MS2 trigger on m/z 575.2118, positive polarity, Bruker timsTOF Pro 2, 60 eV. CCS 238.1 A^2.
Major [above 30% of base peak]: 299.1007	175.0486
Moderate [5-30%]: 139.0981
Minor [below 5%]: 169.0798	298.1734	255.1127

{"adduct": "[2M+Na]+", "neutral_mass": "276.1110", "formula": "C14H16N2O4", "rdbe": "8", "groups": "carboxylic acid; amide", "smiles": "O=C(NC1CC(C(=O)O)C2CC12)c1ncoc1C1CC1"}
